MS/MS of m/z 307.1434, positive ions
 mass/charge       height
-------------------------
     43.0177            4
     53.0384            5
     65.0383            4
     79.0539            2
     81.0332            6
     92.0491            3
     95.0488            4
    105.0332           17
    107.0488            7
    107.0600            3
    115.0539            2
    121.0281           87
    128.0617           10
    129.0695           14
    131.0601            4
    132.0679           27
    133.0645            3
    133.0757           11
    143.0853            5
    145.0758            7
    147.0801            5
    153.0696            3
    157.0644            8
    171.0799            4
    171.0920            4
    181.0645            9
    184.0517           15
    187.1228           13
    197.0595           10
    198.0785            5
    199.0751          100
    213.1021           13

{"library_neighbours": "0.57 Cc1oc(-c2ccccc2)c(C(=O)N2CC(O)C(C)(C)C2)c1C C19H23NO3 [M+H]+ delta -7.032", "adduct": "[M+H]+", "formula": "C19H18N2O2", "diagnostic_ions": "105.0332 = benzoyl", "rdbe": "12", "smiles": "Nc1ccccc1NC1=C2C(=O)c3ccccc3OC2CCC1", "instrument": "Orbitrap ID-X", "collision_energy": "60% (normalized)"}
